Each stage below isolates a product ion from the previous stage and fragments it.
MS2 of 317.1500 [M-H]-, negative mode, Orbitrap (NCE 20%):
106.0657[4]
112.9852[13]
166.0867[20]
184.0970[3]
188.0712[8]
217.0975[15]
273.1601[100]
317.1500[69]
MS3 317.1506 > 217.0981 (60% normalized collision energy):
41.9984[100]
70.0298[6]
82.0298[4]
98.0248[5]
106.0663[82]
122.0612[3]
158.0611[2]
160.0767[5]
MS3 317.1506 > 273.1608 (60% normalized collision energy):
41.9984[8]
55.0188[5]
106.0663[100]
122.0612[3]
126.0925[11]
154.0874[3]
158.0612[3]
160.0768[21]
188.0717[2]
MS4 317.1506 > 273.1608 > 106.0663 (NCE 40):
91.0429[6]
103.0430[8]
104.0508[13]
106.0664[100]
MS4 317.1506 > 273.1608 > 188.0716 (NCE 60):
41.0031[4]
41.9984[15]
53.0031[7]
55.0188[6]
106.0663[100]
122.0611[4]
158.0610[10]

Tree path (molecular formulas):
C17H21N2O4- -(C5H8O2)-> C12H13N2O2-
C17H21N2O4- -(CO2)-> C16H21N2O2- -(C9H13NO2)-> C7H8N-
C17H21N2O4- -(CO2)-> C16H21N2O2- -(C5H11N)-> C11H10NO2-
Formula: C17H22N2O4
Smiles: Cc1ccc(NC(=O)C2CC(=O)N(CC(C)C)C2)cc1C(=O)O
